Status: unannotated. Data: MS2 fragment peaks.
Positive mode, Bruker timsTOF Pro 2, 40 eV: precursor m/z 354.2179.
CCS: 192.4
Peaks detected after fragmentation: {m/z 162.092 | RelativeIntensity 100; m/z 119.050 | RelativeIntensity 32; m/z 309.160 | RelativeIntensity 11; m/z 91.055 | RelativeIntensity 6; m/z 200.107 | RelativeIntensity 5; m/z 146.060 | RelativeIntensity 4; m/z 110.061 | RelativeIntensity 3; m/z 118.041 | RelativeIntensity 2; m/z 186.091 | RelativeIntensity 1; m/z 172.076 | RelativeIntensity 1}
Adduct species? [M+H]+. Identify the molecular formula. C21H27N3O2. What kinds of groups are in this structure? amide; tertiary amine; benzene ring; pyridine; piperidine. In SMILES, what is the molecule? Cc1cnccc1OC1CCN(C(=O)c2ccccc2CN(C)C)CC1.
